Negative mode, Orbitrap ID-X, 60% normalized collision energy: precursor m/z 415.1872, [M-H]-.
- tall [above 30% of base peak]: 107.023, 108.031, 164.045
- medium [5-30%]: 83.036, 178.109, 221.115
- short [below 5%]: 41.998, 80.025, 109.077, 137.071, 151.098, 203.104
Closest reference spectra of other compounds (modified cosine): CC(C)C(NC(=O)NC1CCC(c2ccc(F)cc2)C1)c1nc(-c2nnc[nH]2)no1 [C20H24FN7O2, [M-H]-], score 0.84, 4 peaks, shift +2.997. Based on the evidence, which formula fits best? C23H24N6O2. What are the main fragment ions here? 164.045 C5H4N6O-, 108.031 C3H2N5-, 107.023 C3HN5-. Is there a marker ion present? 41.998 = cyanate. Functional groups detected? amide, benzene ring. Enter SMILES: CC(C)CC(NC(=O)Cc1ccc(-c2ccccc2)cc1)c1nc(-c2ncn[nH]2)no1.
